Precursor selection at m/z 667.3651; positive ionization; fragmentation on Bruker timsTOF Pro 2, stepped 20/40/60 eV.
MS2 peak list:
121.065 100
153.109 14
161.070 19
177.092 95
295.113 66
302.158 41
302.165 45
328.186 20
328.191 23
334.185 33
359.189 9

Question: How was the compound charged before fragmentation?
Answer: [2M+H]+
Question: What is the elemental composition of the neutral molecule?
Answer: C16H23N5O3
Question: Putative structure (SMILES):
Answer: COc1cccc(Cn2nnnc2N2CCC(CO)(OC)CC2)c1
